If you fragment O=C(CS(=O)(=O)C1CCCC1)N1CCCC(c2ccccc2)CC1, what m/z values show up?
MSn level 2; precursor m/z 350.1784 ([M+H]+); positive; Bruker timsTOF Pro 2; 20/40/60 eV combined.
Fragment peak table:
91.055/26 "C7H7+"
117.070/15 "C9H9+"
129.070/18 "C10H9+"
130.077/10 "C10H10+"
160.113/10 "C11H14N+"
176.144/11 "C12H18N+"
202.123/19 "C13H16NO+"
218.155/81 "C14H20NO+"
264.106/10 "C14H18NO2S+"
350.179/100 "C19H28NO3S+"
CCS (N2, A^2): 180.1
